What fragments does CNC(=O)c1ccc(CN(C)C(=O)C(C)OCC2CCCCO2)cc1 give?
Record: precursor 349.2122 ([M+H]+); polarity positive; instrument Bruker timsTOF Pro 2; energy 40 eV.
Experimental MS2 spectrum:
120.0812,100 = C8H10N+
148.0764,78 = C9H10NO+
81.0700,22 = C6H9+
99.0808,10 = C6H11O+
179.1187,7 = C10H15N2O+
79.0543,6 = C6H7+
162.0920,6 = C10H12NO+
205.1338,4 = C12H17N2O+
105.0703,4 = C8H9+
190.0867,3 = C11H12NO2+
91.0544,3 = C7H7+
107.0493,2 = C7H7O+
131.0497,2 = C9H7O+
Collision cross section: 191.1
